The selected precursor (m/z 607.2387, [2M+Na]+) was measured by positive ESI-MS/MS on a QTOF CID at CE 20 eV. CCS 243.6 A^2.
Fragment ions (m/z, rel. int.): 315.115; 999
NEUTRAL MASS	292.1245
FORMULA	C15H20N2O2S
